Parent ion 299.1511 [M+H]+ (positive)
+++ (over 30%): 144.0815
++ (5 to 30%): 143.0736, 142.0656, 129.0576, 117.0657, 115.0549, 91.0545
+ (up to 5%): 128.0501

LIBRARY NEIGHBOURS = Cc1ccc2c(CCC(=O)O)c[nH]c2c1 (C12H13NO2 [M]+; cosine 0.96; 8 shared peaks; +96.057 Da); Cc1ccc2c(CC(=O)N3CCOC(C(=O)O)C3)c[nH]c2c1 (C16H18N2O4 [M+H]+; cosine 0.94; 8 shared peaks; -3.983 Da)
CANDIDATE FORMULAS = C16H18N4O2 (+2.8 ppm), C8H22N6O4S (+5.0 ppm), C15H22O6 (+7.3 ppm), C13H22N4O2S (-8.5 ppm); 28 CHNOPSFCl formulas within 10 ppm
FORMULA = C16H18N4O2
FRAGMENTS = 144.0815 C10H10N+, 143.0736 C10H9N+, 142.0656 C10H8N+, 129.0576 C9H7N+, 128.0501 C9H6N+, 115.0549 C9H7+
RDBE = 10
SMILES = Cc1cccc2c(CCC(=O)NC(C)c3ncon3)c[nH]c12
INSTRUMENT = Bruker timsTOF Pro 2
COLLISION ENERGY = 60 eV
CCS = 164.2
